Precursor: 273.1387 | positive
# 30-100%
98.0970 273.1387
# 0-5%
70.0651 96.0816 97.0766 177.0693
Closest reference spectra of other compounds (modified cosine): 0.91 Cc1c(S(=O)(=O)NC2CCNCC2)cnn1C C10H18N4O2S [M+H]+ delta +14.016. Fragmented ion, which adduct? [M+H]+. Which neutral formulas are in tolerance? C19H16N2 (+0.3 ppm), C8H21FN4O3S (-1.5 ppm), C11H20N4O2S (+2.7 ppm), C10H22ClFN2O3 (+4.1 ppm); 17 CHNOPSFCl formulas within 10 ppm. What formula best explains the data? C11H20N4O2S. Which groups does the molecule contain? secondary amine, sulfonamide, piperidine, pyrazole. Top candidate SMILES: Cc1cnn(C)c1S(=O)(=O)NC1CCCNC1C. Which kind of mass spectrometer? Bruker timsTOF Pro 2. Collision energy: 20 eV. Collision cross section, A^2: 159.4.
